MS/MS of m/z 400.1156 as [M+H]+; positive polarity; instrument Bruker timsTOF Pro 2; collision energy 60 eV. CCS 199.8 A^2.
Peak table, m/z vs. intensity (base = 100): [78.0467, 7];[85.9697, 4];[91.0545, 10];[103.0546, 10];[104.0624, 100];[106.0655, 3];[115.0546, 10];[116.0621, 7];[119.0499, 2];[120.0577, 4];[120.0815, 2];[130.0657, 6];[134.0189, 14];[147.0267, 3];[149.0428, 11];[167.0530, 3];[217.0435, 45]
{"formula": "C20H21N3O2S2", "rdbe": "12", "groups": "urea, benzene ring, thiazole", "smiles": "Cc1ccccc1-c1cnc(NC(=O)NC(CS(C)=O)c2ccccc2)s1"}
